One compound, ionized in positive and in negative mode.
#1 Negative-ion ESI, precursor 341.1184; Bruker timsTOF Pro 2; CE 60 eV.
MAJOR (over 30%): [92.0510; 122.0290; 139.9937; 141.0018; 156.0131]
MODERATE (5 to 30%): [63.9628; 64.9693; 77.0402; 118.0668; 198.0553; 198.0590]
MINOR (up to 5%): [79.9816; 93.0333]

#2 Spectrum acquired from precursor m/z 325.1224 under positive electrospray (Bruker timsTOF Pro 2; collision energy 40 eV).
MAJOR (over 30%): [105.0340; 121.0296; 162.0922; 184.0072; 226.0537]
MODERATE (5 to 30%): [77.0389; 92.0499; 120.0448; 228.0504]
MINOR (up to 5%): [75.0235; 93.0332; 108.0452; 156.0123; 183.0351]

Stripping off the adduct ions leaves 342.1257 from 341.1184 as [M-H]-, 342.1257 from 325.1224 as [M+H-H2O]+.
Anyone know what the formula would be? C15H22N2O5S
Peak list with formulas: from the [M+H-H2O]+ precursor, 226.0537 C10H12NO3S+, 184.0072 C7H6NO3S+, 162.0922 C10H12NO+, 120.0448 C7H6NO+, 105.0340 C7H5O+
Proposed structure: CC(C)NS(=O)(=O)c1ccc(C(=O)NCC(C)(C)C(=O)O)cc1
